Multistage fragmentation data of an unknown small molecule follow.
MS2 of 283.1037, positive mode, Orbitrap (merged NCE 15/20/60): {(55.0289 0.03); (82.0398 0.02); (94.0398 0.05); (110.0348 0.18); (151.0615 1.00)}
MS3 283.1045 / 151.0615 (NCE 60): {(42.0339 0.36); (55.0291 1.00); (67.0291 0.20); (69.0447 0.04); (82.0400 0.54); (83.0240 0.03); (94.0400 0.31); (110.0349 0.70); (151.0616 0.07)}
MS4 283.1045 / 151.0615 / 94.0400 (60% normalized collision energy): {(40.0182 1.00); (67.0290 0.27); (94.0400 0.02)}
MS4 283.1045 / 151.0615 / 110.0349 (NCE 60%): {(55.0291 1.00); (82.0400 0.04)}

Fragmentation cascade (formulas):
C11H15N4O5+, minus C5H8O4 gives C6H7N4O+, minus C2H3NO gives C4H4N3+
C11H15N4O5+, minus C5H8O4 gives C6H7N4O+, minus C2H3N gives C4H4N3O+
Adduct	[M+H]+
Formula	C11H14N4O5
Smiles	Cn1cnc2c(ncn2C2OC(CO)C(O)C2O)c1=O
Name	1-Methylinosine
